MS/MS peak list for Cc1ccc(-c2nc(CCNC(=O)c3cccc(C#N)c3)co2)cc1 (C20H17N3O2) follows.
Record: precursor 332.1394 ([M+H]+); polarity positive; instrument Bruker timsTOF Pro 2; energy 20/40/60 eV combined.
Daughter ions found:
strong (>30%): 118.066 [C8H8N+] 186.092 [C12H12NO+] 332.140 [C20H18N3O2+]
medium (5-30%): 69.034 91.054 [C7H7+] 102.034 [C7H4N+] 119.060 [C7H7N2+] 130.029 [C8H4NO+] 158.097 [C11H12N+]
weak (<5%): 105.070 117.068 131.086
CCS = 184.6
